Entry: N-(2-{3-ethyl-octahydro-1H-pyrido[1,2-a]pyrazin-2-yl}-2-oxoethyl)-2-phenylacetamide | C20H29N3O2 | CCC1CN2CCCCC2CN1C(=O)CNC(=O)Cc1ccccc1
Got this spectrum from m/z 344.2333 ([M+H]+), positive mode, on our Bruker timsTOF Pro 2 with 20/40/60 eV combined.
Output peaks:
<mz_array>91.0554 152.1435 167.1553 169.1708 226.1923 344.2347</mz_array>
<intensity_array>14 7 13 86 7 100</intensity_array>
Collision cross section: 182.8
